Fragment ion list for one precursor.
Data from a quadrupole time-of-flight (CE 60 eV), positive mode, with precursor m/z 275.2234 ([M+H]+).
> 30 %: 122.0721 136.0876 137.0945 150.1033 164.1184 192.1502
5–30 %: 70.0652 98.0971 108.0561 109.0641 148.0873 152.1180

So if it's [M+H]+, the molecule itself is 275.2234 - 1.0073 = 274.2161 Da.
Against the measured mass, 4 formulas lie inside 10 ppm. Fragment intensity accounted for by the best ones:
C16H26N4 +1.4 ppm, 100%
C13H27FN4O -2.8 ppm, 6%
C15H31ClN2 -5.3 ppm, 58%
C15H30O4 +6.3 ppm, 0%
m/z 137.0945 -> C7H11N3+ (from C16H26N4); no match within C15H31ClN2.
best_formula=C16H26N4 ppm_error=+1.4 rdbe=6
Breaking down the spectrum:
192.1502 C11H18N3+, loss of C5H9N
164.1184 C9H14N3+, loss of C7H13N
150.1033 C8H12N3+, loss of C8H15N
137.0945 C7H11N3+, loss of C9H16N
136.0876 C7H10N3+, loss of C9H17N
122.0721 C6H8N3+, loss of C10H19N
109.0641 C5H7N3+, loss of C11H20N
Fragmentation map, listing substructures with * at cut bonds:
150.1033 *C(*)c1nnc2n1CCCCC2
137.0945 *c1nnc2n1CCCCC2
136.0876 *c1nnc2n1CCCCC2
Confirmed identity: 1-(cyclopropylmethyl)-3-{5H,6H,7H,8H,9H-[1,2,4]triazolo[4,3-a]azepin-3-yl}piperidine, C16H26N4, C1CCc2nnc(C3CCCN(CC4CC4)C3)n2CC1
A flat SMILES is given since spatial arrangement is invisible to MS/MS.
